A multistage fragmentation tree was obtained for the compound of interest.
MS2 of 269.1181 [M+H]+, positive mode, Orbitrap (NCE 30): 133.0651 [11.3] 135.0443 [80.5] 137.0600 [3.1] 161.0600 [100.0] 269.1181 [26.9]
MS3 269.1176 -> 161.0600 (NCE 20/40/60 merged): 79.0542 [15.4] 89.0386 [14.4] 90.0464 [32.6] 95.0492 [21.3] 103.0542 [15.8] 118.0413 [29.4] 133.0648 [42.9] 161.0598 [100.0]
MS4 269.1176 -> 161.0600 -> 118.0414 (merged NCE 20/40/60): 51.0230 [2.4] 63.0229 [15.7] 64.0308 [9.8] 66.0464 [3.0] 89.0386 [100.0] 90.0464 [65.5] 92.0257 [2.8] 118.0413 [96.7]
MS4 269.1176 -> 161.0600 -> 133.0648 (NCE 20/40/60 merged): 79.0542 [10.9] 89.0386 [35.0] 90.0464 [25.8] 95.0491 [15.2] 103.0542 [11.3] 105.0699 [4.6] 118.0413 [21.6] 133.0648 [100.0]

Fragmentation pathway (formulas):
C17H17O3+ -(C7H8O)-> C10H9O2+ -(C2H3O)-> C8H6O+
C17H17O3+ -(C7H8O)-> C10H9O2+ -(CO)-> C9H9O+
FORMULA: C17H16O3
NAME: 4,4'-Dimethoxychalcone
SMILES: COc1ccc(C=CC(=O)c2ccc(OC)cc2)cc1
